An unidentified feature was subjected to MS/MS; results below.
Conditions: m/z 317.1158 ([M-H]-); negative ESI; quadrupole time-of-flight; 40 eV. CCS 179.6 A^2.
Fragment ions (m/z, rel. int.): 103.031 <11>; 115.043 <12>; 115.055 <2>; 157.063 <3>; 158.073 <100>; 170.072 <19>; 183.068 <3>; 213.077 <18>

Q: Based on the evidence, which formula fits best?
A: C17H14N6O
Q: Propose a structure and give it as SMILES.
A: c1cc(C#N)cnc1C(=O)NCCc1nc(-c2ccccc2)n[nH]1
